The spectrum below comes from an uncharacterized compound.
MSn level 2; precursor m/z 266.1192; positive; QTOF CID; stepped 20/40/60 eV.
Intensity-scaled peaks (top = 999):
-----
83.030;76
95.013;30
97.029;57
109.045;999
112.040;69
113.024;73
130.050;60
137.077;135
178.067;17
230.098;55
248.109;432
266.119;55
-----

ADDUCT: [M+H]+
FORMULA: C14H16FNO3
SMILES: C(=O)(NC(C)Cc1ccccc1F)C1(C(=O)O)CC1
